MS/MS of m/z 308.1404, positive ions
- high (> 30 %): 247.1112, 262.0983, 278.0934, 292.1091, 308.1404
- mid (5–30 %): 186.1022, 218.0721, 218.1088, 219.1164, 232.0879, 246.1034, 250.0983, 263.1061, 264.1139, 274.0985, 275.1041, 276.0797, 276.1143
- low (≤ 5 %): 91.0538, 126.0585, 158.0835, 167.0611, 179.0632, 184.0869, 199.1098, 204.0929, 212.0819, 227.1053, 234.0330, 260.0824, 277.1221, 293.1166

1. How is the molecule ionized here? [M+H]+
2. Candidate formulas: C15H18FN3O3 (-0.3 ppm), C11H22F4NO2P (+2.3 ppm), C8H18FN9OS (-2.5 ppm); 18 CHNOPSFCl formulas within 5 ppm
3. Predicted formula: C15H18FN3O3
4. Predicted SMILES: CCc1ncnc(Nc2cc(OC)c(OC)c(OC)c2)c1F
5. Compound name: 6-Ethyl-5-fluoro-N-(3,4,5-trimethoxyphenyl)pyrimidin-4-amine
6. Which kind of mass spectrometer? Orbitrap ID-X
7. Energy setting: 45% (normalized)
